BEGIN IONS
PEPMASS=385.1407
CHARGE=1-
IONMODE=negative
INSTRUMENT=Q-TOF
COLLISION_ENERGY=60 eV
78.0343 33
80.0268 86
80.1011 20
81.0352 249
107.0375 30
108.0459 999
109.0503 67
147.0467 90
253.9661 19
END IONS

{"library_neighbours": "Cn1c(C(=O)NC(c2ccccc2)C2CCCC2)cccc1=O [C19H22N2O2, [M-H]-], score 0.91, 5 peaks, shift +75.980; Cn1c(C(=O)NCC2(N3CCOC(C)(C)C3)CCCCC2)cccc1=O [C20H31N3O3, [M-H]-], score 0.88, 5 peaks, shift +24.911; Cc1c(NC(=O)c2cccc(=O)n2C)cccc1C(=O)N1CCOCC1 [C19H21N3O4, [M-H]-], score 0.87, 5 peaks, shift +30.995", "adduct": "[M-H]-", "formula": "C20H22N2O6", "precursor_ion": "C20H21N2O6-", "fragments": "147.0467 C9H7O2-; 108.0459 C6H6NO-; 78.0343 C5H4N-", "smiles": "COc1cc2c(cc1OC)C(CC(=O)O)N(C(=O)c1cccc(=O)n1C)CC2"}
